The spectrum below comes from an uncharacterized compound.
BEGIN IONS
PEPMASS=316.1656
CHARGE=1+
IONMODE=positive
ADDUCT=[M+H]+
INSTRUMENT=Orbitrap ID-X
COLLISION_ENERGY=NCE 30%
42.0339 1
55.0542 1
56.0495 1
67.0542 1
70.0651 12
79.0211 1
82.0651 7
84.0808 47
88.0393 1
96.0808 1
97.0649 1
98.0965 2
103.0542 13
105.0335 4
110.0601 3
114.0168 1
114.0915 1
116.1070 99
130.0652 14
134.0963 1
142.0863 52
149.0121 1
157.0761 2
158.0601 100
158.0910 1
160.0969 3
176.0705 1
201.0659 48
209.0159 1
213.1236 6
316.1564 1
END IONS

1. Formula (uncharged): C17H21N3O3
2. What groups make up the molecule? methoxy; urea; benzene ring; piperidine
3. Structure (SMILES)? COC1CCCN(C(=O)NCc2coc(-c3ccccc3)n2)C1
